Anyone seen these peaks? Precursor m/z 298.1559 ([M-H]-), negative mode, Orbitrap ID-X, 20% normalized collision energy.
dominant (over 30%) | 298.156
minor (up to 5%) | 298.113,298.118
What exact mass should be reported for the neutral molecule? 299.1634. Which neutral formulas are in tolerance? C17H21N3O2 (-0.7 ppm), C14H25ClF3N (+1.4 ppm), C9H23ClFN7O (-1.6 ppm), C12H22ClN7 (+2.2 ppm), C14H22FN3O3 (-4.5 ppm); 12 CHNOPSFCl formulas within 5 ppm. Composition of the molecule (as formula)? C17H21N3O2.
